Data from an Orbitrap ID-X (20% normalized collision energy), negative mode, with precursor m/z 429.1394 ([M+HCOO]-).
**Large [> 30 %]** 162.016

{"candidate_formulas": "C24H26Cl2 (+0.1 ppm), C17H19F3N4O3 (+0.7 ppm), C13H24F4O8 (+1.2 ppm), C18H24O9 (-2.2 ppm); 61 CHNOPSFCl formulas within 5 ppm", "formula": "C17H19F3N4O3", "smiles": "CC1Cc2c(C(=O)NCCOc3ncccc3C(F)(F)F)n[nH]c2C(C)O1"}
